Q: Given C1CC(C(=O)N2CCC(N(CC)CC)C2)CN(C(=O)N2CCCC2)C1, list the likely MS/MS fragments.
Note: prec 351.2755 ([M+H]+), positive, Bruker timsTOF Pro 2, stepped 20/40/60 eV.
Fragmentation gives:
(84.082,0.025) <C5H10N+>|(98.061,0.097) <C5H8NO+>|(98.098,0.025) <C6H12N+>|(126.129,0.085) <C8H16N+>|(141.103,0.228) <C7H13N2O+>|(169.134,0.250) <C9H17N2O+>|(181.134,0.021) <C10H17N2O+>|(207.114,0.040) <C11H15N2O2+>|(209.129,0.273) <C11H17N2O2+>|(252.171,0.257) <C13H22N3O2+>|(280.203,0.548) <C15H26N3O2+>|(351.276,1.000) <C19H35N4O2+>
